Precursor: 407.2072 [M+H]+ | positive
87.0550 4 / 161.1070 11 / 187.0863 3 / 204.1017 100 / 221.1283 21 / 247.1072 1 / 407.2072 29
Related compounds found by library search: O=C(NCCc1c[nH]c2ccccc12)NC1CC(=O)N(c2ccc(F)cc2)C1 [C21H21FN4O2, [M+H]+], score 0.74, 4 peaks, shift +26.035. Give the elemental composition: C23H26N4O3. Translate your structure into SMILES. c1cc(N2CC(NC(=O)NCCn3ccc4ccccc43)CC2=O)ccc1OCC. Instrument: Orbitrap ID-X. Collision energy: NCE 20%.
